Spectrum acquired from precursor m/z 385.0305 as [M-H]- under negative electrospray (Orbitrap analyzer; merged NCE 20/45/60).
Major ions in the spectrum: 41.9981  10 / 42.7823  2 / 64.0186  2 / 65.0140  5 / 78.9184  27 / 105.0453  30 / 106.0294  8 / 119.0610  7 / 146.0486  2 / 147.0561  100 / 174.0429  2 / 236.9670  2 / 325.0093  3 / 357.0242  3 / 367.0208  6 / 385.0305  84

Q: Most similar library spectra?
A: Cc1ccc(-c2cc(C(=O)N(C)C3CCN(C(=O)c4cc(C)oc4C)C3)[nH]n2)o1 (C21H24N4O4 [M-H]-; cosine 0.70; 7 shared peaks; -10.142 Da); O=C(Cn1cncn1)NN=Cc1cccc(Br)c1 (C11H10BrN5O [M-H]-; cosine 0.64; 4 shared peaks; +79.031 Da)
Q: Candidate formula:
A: C17H15BrN4O2
Q: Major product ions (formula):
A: 147.0561 C8H7N2O-; 119.0610 C7H7N2-; 105.0453 C6H5N2-; 78.9184 Br-; 41.9981 CNO-
Q: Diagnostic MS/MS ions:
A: 78.9184 = bromide; 41.9981 = cyanate
Q: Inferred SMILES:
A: c1cc(Br)ccc1C(C)=NNC(=O)c1cc(-c2ccc(C)o2)[nH]n1
